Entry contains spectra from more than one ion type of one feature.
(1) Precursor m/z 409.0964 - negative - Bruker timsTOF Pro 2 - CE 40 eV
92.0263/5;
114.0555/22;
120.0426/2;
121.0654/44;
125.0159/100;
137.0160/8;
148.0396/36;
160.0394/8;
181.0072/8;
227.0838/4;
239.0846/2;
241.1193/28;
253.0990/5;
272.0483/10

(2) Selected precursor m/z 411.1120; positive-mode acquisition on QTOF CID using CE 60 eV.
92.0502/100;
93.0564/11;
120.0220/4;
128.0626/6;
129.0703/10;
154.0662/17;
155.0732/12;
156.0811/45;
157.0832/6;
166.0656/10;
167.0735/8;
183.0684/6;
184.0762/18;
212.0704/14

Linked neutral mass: 410.1037 from 409.0964 as [M-H]-, 410.1047 from 411.1120 as [M+H]+
- Give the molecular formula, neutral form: C22H19ClN2O4
- Major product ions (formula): from the [M-H]- precursor, 272.0483 C15H11ClNO2-; 148.0396 C8H6NO2-; 137.0160 C8H6Cl-; 125.0159 C7H6Cl-; 121.0654 C8H9O-
- Suggested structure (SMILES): OC(=O)C(Cc1ccccc1Cl)NC(=O)c1cccc(OCc2cccnc2)c1
